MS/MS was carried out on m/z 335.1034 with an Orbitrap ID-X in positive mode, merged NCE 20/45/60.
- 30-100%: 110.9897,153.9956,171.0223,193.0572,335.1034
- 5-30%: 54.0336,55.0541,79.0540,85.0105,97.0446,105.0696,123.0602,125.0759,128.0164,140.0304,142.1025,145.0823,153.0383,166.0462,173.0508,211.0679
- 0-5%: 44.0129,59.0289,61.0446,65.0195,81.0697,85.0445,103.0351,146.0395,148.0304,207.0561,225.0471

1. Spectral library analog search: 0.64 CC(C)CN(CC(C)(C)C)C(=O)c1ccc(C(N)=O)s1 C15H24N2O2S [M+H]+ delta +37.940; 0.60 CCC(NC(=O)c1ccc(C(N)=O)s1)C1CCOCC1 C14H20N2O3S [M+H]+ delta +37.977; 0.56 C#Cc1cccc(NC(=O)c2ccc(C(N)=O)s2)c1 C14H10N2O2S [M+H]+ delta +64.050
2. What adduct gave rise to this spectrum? [M+H]+
3. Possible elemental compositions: C14H17F3N2O2S (-0.5 ppm), C16H15FN2O5 (-1.1 ppm), C10H23ClN2O6S (-1.2 ppm); 44 CHNOPSFCl formulas within 5 ppm
4. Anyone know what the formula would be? C14H17F3N2O2S
5. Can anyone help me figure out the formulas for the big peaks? 171.0223 C6H7N2O2S+; 153.9956 C6H4NO2S+; 110.9897 C5H3OS+
6. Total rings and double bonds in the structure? 6
7. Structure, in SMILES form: NC(=O)c1ccc(C(=O)NCC2CCC(C(F)(F)F)CC2)s1
